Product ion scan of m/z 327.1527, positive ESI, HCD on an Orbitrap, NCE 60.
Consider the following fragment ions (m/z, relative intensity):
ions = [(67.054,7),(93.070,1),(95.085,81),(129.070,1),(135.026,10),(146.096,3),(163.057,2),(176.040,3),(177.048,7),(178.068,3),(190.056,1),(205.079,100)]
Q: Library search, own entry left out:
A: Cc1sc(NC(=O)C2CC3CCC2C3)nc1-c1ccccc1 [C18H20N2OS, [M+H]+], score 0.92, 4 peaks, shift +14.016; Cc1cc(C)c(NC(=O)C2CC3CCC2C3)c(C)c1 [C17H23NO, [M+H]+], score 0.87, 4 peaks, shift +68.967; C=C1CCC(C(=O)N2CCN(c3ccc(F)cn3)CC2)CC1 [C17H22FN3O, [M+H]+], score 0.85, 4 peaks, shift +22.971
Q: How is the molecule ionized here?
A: [M+H]+
Q: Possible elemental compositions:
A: C13H21F3N2O4 (+0.3 ppm), C19H22N2OS (+0.4 ppm), C15H25ClF2O3 (-1.9 ppm), C9H23N6O5P (-4.1 ppm), C17H27O2PS (-4.6 ppm); 19 CHNOPSFCl formulas within 5 ppm
Q: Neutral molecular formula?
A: C19H22N2OS
Q: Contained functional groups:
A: amide; benzene ring; thiazole
Q: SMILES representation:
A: CCc1ccc(-c2csc(NC(=O)C3CC4CCC3C4)n2)cc1
